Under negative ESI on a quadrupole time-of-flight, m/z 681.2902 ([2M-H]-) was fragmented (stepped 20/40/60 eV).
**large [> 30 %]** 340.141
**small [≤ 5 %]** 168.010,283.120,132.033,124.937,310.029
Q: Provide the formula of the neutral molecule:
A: C17H19N5O3
Q: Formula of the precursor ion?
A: C34H37N10O6-
Q: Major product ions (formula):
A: 340.141 C17H18N5O3-, 283.120 C15H15N4O2-
Q: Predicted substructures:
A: amide; pyridine; pyrazole
Q: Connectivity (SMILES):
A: CCc1noc2ncc(C(=O)NC3CCOC3c3ccnn3C)cc12
